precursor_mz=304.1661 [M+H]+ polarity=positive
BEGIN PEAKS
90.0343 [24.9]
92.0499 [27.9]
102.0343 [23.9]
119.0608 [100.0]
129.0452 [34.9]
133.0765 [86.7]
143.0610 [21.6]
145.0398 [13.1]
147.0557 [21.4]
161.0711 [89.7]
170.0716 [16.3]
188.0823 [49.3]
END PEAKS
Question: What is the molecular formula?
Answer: C16H21N3O3
Question: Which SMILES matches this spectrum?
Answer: C1COC(COC)CN1c1nc2ccccc2n(CC)c1=O
Question: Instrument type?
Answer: Bruker timsTOF Pro 2
Question: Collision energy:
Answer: 60 eV
Question: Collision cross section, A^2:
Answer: 167.2
